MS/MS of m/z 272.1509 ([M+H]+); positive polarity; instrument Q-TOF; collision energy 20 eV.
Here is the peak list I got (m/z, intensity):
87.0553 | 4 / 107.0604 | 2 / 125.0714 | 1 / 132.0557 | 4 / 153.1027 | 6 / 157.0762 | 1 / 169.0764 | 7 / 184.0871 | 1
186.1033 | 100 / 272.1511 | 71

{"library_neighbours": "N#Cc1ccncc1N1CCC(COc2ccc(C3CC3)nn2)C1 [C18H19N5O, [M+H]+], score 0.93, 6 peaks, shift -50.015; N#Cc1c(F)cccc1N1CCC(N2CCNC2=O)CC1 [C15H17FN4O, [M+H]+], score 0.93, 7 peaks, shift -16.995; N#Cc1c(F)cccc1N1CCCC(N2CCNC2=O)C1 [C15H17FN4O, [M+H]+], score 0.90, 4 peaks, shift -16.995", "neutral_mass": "271.1433", "candidate_formulas": "C14H17N5O (+1.2 ppm), C12H22N3O2P (-4.9 ppm), C11H23F2NO2S (+6.9 ppm), C7H22N5O4P (+9.9 ppm); 15 CHNOPSFCl formulas within 10 ppm", "formula": "C14H17N5O", "precursor_ion": "C14H18N5O+", "fragments": "186.1033 C11H12N3+; 169.0764 C11H9N2+; 153.1027 C8H13N2O+; 132.0557 C7H6N3+; 87.0553 C3H7N2O+", "smiles": "C1CN(c2cccnc2C#N)CCC1N1CCNC1=O", "name": "3-[4-(2-oxoimidazolidin-1-yl)piperidin-1-yl]pyridine-2-carbonitrile"}
